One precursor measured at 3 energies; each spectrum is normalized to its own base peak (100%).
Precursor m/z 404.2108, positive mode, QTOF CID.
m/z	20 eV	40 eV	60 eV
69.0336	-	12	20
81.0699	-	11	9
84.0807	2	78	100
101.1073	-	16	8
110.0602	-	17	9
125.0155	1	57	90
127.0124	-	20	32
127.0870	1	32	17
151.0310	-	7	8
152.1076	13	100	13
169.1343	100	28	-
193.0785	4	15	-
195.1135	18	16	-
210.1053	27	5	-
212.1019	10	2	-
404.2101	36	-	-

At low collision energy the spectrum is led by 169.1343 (C9H17N2O+); at high energy, 84.0807 (C5H10N+) takes over.
Identify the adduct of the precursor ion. [M+H]+. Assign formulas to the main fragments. 210.1053 C12H17ClN+, 195.1135 C10H15N2O2+, 193.0785 C12H14Cl+, 169.1343 C9H17N2O+, 152.1076 C9H14NO+, 127.0870 C6H11N2O+, 125.0155 C7H6Cl+, 110.0602 C6H8NO+. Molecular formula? C22H30ClN3O2. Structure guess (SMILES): O=C(NCC1(c2cccc(Cl)c2)CCCC1)NC1CCN(C(=O)C2CC2)CC1.
